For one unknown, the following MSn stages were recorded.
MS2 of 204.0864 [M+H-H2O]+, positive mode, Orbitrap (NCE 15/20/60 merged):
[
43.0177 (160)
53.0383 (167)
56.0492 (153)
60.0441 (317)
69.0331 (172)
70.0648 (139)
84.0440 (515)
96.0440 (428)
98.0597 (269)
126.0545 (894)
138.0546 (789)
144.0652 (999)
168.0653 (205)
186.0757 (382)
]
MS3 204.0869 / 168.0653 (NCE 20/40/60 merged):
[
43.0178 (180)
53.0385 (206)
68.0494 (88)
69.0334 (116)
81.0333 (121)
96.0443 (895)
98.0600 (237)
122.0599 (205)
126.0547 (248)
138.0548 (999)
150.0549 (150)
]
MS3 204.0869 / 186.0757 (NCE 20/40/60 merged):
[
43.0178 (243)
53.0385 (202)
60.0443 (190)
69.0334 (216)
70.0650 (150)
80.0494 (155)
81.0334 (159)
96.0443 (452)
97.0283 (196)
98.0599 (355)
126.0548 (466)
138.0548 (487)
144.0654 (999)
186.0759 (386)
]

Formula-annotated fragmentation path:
C8H14NO5+, minus H4O2 gives C8H10NO3+
C8H14NO5+, minus H2O gives C8H12NO4+
Question: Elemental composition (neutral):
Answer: C8H15NO6
Question: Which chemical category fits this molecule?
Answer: Organooxygen compounds
Question: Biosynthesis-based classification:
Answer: Carbohydrates > Aminosugars and aminoglycosides
Question: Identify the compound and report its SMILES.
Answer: C(C)(=O)NC(C=O)C(O)C(O)C(O)CO
